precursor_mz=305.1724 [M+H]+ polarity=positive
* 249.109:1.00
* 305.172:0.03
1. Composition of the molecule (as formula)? C14H20N6O2
2. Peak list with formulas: 249.109 C10H13N6O2+
3. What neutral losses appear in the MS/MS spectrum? C4H8 (butene) to 249.109
4. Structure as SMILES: CN(C(=O)OC(C)(C)C)C1CN(c2ccc3nncn3n2)C1
5. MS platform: Orbitrap ID-X
6. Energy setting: 20% (normalized)
